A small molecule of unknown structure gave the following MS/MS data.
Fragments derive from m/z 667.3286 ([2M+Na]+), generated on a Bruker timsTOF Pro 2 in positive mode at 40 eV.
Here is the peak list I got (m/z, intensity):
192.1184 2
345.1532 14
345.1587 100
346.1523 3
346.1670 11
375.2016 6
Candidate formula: C17H23FN2O3
What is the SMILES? COC(=O)CCC(=O)NC1CCCN(c2ccc(F)cc2C)C1
